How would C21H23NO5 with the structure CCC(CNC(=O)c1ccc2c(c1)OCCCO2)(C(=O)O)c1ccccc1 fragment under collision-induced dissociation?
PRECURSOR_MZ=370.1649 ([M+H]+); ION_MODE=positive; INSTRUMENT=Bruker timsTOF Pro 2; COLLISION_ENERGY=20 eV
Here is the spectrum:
[176.108,6] <C11H14NO+>
[177.055,100] <C10H9O3+>
[324.160,34] <C20H22NO3+>
[352.155,34] <C21H22NO4+>
[370.166,13] <C21H24NO5+>
